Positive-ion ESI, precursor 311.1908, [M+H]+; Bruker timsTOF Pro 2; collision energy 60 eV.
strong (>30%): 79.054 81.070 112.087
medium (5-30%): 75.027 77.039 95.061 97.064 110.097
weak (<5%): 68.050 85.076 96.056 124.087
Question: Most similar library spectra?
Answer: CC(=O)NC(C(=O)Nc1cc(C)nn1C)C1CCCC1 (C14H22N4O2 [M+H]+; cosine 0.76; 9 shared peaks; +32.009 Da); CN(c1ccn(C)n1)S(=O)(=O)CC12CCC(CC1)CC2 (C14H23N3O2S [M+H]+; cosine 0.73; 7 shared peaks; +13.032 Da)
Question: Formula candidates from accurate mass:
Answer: C15H26N4OS (+2.6 ppm), C12H24F2N4O3 (+6.0 ppm), C19H28ClF (-9.1 ppm); 21 CHNOPSFCl formulas within 10 ppm
Question: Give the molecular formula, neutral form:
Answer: C15H26N4OS
Question: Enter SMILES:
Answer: CCSC1CCCCC1NCC(=O)Nc1cc(C)nn1C
